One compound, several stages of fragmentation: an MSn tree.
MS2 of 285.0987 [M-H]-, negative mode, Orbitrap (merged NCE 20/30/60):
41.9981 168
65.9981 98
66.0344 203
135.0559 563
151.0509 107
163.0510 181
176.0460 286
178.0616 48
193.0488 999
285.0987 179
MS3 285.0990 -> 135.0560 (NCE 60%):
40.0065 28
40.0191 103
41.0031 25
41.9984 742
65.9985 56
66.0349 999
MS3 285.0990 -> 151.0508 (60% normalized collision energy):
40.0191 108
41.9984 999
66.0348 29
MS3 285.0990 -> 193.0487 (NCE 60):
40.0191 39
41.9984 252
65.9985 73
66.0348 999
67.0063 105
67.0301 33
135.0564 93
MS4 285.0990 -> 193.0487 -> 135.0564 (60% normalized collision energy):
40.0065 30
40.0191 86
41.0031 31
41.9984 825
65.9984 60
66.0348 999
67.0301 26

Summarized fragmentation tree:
C14H13N4O3- -(C7H6N2O2)-> C7H7N2O-
C14H13N4O3- -(C7H6N2O)-> C7H7N2O2-
C14H13N4O3- -(C6H6N)-> C8H7N3O3- -(CNO2)-> C7H7N2O-
- What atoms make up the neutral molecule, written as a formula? C14H14N4O3
- Annotation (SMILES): O=C(NOCc1cccnc1)c1cc(=O)[nH]c(C2CC2)n1
